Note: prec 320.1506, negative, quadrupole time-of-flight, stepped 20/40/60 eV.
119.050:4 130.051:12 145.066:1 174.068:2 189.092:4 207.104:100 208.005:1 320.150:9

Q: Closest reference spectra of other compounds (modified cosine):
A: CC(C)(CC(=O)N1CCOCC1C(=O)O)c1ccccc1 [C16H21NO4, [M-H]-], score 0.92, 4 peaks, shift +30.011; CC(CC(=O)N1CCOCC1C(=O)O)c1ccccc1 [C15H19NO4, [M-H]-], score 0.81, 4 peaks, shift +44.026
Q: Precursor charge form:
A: [M-H]-
Q: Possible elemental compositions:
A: C17H23NO5 (+0.8 ppm), C15H20FN5O2 (-6.9 ppm), C7H22ClF2N9O (-7.8 ppm), C13H19N7O3 (+9.2 ppm); 28 CHNOPSFCl formulas within 10 ppm
Q: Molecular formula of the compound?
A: C17H23NO5
Q: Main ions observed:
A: 189.092 C12H13O2-, 130.051 C5H8NO3-, 119.050 C8H7O-
Q: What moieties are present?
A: carboxylic acid; amide; methoxy; benzene ring; morpholine
Q: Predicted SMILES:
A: O(C)c1ccc(CCCCC(=O)N2CCOCC2C(=O)O)cc1
